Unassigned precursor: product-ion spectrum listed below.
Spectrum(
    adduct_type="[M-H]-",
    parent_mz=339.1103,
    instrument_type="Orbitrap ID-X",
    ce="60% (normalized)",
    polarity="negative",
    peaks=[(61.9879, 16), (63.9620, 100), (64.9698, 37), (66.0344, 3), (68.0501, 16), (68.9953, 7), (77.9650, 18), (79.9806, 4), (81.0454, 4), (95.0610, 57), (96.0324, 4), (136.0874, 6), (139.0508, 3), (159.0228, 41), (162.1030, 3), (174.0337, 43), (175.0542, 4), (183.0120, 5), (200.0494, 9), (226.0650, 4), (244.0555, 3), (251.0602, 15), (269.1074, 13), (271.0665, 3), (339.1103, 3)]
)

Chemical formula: C12H19F3N4O2S
Annotated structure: Cc1cnn(C)c1S(=O)(=O)NC1CCN(CC(F)(F)F)CC1
